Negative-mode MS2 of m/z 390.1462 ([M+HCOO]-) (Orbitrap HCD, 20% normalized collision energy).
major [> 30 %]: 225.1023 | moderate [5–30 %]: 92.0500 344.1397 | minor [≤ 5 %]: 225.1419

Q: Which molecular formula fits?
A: C21H19N3O2
Q: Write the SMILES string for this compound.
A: CN(C(=O)c1cccc(NC(=O)Nc2ccccc2)c1)c1ccccc1
